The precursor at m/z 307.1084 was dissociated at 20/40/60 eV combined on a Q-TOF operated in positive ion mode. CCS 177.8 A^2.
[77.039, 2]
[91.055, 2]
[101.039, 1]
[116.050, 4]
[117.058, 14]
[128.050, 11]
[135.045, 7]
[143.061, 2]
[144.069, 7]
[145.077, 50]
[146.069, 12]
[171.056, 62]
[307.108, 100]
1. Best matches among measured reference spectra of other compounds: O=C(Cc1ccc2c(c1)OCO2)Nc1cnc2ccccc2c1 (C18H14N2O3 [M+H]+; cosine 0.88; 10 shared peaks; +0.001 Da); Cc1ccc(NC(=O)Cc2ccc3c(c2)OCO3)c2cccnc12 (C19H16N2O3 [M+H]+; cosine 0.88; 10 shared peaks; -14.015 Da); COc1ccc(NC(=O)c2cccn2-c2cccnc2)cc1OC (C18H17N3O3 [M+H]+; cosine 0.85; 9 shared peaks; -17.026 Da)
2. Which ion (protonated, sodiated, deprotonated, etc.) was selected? [M+H]+
3. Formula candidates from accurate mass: C10H16ClFN6O2 (+1.3 ppm), C18H14N2O3 (+2.2 ppm), C13H23ClN2S2 (+6.6 ppm); 52 CHNOPSFCl formulas within 10 ppm
4. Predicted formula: C18H14N2O3
5. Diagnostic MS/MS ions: 135.045 = methylenedioxybenzyl or methoxybenzoyl, 91.055 = benzyl/tropylium, 77.039 = phenyl
6. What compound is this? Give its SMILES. O=C(Cc1ccc2c(c1)OCO2)Nc1ccc2ncccc2c1
